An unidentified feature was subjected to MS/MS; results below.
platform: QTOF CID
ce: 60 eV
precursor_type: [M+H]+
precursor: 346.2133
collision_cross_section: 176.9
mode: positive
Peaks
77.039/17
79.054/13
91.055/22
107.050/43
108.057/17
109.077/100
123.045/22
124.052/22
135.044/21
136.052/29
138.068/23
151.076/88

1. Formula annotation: C19H27N3O3
2. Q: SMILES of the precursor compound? COc1ccc(C(C)(C)CNC(=O)Cn2nc(C)cc2C)cc1OC
